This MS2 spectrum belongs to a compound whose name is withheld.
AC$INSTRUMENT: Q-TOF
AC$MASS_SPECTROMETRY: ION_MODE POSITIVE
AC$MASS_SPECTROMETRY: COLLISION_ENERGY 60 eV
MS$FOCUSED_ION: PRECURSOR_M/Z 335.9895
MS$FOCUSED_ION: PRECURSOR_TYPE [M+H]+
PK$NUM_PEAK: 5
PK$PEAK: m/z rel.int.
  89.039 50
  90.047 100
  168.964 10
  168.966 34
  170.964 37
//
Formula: C11H14BrNO4S
Smiles: Cc1cccc(S(=O)(=O)N(C)CCC(=O)O)c1Br
